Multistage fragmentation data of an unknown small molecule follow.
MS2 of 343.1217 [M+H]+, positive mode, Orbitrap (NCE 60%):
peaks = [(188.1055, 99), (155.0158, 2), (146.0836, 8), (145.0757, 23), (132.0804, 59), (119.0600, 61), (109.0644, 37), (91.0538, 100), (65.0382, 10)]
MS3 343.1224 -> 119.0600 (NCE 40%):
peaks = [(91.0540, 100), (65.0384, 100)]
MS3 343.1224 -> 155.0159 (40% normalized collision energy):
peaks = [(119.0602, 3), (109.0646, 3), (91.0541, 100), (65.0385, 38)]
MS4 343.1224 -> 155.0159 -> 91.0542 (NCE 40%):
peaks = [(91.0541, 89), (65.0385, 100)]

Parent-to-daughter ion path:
C17H19N4O2S+ -(C10H12N4)-> C7H7O2S+ -(O2S)-> C7H7+
Formula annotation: C17H18N4O2S. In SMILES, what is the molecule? c1(C)ccc(-c2nc(N)n(S(=O)(=O)c3ccc(C)cc3)n2)cc1C. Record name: 3-(3,4-DIMETHYLPHENYL)-1-(4-METHYLBENZENESULFONYL)-1H-1,2,4-TRIAZOL-5-AMINE.
